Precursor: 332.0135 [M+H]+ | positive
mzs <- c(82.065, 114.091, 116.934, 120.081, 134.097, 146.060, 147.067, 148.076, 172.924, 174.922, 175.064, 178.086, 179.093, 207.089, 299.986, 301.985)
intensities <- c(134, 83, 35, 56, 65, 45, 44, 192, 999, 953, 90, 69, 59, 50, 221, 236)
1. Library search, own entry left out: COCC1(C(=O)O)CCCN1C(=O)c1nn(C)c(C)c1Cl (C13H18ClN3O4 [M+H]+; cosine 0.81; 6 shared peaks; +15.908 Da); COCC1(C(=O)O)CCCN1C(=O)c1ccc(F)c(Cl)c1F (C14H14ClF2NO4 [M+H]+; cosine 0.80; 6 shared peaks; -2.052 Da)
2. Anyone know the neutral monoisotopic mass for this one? 331.0055
3. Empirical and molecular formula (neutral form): C12H14BrNO5
4. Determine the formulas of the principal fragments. 299.986 C11H11BrNO4+; 175.064 C10H9NO2+; 172.924 C5H2BrO2+; 114.091 C6H12NO+; 82.065 C5H8N+
5. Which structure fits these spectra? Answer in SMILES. COCC1(C(=O)O)CCCN1C(=O)c1coc(Br)c1
6. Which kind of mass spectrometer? Bruker timsTOF Pro 2
7. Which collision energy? 40 eV
8. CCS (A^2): 161.0
